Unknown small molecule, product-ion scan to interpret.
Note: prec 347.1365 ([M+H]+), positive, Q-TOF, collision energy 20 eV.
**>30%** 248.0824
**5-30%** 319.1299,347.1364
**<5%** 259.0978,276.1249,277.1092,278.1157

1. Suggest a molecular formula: C17H14N8O
2. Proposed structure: n1c(-c2cccnc2)c(C(=O)NCc2nnn[nH]2)cn1-c1ccccc1
